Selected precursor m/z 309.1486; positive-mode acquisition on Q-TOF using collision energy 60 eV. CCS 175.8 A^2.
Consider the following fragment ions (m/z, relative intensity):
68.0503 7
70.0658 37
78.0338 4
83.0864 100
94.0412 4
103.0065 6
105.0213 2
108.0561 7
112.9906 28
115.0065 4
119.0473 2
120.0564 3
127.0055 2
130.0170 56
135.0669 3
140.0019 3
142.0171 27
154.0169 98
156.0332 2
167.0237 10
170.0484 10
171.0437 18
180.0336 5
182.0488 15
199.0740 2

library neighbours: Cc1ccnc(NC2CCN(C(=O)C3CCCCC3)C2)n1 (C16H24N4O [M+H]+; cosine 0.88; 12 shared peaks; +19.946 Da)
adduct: [M+H]+
formula: C15H21ClN4O
fragments: 154.0169 C6H5ClN3+; 130.0170 C4H5ClN3+; 83.0864 C6H11+
smiles: O=C(C1CCCCC1)N1CCC(Nc2ncc(Cl)cn2)C1
